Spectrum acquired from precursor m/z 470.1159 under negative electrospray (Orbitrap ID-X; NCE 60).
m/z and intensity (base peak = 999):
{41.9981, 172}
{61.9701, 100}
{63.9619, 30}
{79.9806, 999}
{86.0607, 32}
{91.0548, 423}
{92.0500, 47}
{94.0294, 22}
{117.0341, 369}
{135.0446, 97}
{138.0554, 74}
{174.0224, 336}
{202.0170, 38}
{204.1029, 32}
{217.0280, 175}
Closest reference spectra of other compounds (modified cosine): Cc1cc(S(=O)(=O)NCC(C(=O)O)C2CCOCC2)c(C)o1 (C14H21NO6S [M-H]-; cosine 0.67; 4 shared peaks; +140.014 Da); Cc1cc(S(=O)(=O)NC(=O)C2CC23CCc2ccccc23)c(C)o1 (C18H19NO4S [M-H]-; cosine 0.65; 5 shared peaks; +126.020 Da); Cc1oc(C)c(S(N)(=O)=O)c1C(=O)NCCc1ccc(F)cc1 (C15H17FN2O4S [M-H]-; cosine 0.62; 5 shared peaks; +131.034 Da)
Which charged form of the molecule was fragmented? [M+Cl]-
What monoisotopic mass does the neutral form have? 435.1464
Possible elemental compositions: C20H25N3O6S (+0.2 ppm), C22H22N5O3P (+1.1 ppm), C18H25ClF3N5S (-1.4 ppm), C18H27FNO8P (+1.5 ppm), C13H19F6N7O3 (+2.6 ppm); 93 CHNOPSFCl formulas within 5 ppm
Formula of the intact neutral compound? C20H25N3O6S
Ion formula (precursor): C20H25ClN3O6S-
2D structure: c1ccccc1C(CNC(=O)c1c(C)oc(C)c1S(N)(=O)=O)C(=O)N1CCOCC1
